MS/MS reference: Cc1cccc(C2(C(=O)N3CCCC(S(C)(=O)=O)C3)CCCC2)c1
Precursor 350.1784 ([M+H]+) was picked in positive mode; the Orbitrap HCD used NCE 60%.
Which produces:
W, <5%:
164.074 [C6H14NO2S+]
M, 5-30%:
67.054 [C5H7+] 84.081 [C5H10N+] 159.117 [C12H15+]
S, >30%:
105.070 [C8H9+]
